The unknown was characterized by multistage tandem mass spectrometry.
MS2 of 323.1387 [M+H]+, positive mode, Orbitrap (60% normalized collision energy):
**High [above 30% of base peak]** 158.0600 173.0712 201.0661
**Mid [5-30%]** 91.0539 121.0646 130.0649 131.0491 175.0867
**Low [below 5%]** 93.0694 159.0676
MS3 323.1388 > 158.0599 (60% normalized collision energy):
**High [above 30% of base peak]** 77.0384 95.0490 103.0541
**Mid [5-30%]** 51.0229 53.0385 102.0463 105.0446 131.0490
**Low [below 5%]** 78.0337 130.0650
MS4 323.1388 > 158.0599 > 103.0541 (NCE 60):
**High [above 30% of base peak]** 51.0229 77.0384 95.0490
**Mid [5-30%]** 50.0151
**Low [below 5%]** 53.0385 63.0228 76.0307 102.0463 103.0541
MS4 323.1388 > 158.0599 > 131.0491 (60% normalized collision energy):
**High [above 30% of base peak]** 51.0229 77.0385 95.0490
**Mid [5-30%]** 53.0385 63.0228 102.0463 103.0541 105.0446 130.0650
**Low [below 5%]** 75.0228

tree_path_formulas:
C19H19N2O3+ -(C9H11NO2)-> C10H8NO+ -(C2HNO)-> C8H7+
C19H19N2O3+ -(C9H11NO2)-> C10H8NO+ -(CHN)-> C9H7O+
1. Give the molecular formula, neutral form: C19H18N2O3
2. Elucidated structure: c1nc(-c2ccco2)ccc1CNC(=O)Cc1ccccc1OC
